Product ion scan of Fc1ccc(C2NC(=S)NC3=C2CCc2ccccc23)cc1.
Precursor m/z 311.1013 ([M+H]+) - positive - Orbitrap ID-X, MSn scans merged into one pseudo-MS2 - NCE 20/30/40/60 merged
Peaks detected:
**30-100%** 109.0449 [C7H6F+]; 252.1182 [C17H15FN+]; 311.1012 [C18H16FN2S+]
**5-30%** 83.0291; 143.0732 [C10H9N+]; 202.0780 [C16H10+]; 215.0860 [C17H11+]; 223.0918 [C16H12F+]; 232.1124 [C17H14N+]; 233.0763 [C17H10F+]; 277.1137
**0-5%** 203.0858 [C16H11+]; 220.0687 [C16H9F+]; 235.0920 [C17H12F+]; 269.0794
